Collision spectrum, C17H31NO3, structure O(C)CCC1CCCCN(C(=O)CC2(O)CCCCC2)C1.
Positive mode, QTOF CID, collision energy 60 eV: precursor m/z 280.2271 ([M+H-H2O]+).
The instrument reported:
67.0547 90 | 70.0657 61 | 77.0387 43 | 79.0547 100 | 81.0705 86 | 84.0812 43 | 91.0546 27 | 95.0859 69 | 96.0817 27 | 110.0973 29
124.1133 36 | 126.1293 43
Ion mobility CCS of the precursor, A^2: 167.1
